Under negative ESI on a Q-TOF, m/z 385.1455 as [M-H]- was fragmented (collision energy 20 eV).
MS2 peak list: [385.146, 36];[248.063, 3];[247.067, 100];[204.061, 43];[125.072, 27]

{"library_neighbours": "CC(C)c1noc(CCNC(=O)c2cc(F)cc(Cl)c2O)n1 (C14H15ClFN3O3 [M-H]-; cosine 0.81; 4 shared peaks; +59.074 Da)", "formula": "C18H22N6O2S", "fragments": "247.067 C11H11N4OS-, 204.061 C10H10N3S-, 125.072 C6H9N2O-", "rdbe": "11", "groups": "amide; pyrrolidine; thiophene; pyrimidine", "smiles": "CC(C)c1noc(CCNC(=O)C2CCCN2c2ncnc3sccc23)n1"}
